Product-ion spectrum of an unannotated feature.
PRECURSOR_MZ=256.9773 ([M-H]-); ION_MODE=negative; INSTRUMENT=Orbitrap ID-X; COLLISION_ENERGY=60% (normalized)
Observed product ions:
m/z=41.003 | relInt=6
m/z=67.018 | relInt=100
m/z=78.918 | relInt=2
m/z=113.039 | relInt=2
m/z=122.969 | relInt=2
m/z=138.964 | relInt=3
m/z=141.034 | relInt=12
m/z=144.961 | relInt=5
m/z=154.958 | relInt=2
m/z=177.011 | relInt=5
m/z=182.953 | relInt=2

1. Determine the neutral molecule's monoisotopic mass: 257.9850
2. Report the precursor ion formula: C11H7Cl2O3-
3. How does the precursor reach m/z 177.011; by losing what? CHClO2
4. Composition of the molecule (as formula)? C11H8Cl2O3
5. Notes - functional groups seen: carboxylic acid; ketone; benzene ring; aryl chloride
6. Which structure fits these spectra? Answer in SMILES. O=C(O)C1CC1C(=O)c1ccc(Cl)c(Cl)c1
